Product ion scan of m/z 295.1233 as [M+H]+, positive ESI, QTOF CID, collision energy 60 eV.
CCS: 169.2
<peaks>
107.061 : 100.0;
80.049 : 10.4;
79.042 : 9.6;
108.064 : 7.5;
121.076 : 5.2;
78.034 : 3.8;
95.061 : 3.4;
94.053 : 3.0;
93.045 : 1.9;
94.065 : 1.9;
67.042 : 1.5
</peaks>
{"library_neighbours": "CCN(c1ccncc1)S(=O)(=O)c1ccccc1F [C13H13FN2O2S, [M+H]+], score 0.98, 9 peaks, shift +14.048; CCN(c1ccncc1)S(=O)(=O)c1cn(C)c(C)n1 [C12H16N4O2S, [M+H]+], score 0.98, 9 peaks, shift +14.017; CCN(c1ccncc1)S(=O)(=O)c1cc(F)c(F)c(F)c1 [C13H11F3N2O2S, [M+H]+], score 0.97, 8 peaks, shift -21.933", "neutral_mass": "294.1150", "candidate_formulas": "C13H15F5N2 (+1.6 ppm), C13H18N4O2S (+3.3 ppm), C10H16F2N4O4 (+7.0 ppm); 34 CHNOPSFCl formulas within 10 ppm", "formula": "C13H18N4O2S", "fragments": "121.076 C7H9N2+; 107.061 C6H7N2+; 95.061 C5H7N2+; 94.053 C5H6N2+; 80.049 C5H6N+; 79.042 C5H5N+; 78.034 C5H4N+", "name": "N-ethyl-1-(propan-2-yl)-N-(pyridin-4-yl)-1H-imidazole-4-sulfonamide", "smiles": "C(C)N(c1ccncc1)S(=O)(=O)c1cn(C(C)C)cn1"}
